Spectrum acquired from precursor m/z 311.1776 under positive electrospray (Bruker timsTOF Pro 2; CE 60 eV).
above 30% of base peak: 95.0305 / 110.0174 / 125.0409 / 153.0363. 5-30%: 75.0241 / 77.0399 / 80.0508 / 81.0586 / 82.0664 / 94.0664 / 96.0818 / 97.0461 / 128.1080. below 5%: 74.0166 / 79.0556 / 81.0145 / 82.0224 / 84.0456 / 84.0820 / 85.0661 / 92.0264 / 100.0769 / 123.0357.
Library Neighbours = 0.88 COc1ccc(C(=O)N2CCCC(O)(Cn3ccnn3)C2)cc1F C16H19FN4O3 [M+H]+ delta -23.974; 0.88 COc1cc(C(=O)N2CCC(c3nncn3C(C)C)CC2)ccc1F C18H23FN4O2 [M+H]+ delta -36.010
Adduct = [M+H]+
Candidate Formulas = C11H27ClN6S (-1.0 ppm), C9H23FN8OS (+1.2 ppm), C16H23FN2O3 (+3.4 ppm); 28 CHNOPSFCl formulas within 10 ppm
Formula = C16H23FN2O3
Fragments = 153.0363 C8H6FO2+; 125.0409 C7H6FO+; 110.0174 C6H3FO+; 96.0818 C6H10N+; 95.0305 C6H4F+
Smiles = COc1ccc(C(=O)N(C)CC2CC(OC)CN2C)cc1F
